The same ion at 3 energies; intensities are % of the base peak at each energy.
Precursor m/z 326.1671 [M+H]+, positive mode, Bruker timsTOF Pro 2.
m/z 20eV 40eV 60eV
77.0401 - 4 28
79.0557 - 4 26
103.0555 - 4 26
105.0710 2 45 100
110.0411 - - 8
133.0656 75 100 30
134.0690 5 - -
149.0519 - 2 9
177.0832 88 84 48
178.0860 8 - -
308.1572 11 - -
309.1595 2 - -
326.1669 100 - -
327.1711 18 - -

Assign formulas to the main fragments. 308.1572 C19H19FN3+, 177.0832 C10H10FN2+, 133.0656 C9H9O+. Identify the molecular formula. C19H20FN3O. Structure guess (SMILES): Cc1ccc(C(=O)NCCc2nc3c(F)cccc3n2C)c(C)c1. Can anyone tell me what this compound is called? N-[2-(4-fluoro-1-methyl-1H-1,3-benzodiazol-2-yl)ethyl]-2,4-dimethylbenzamide.
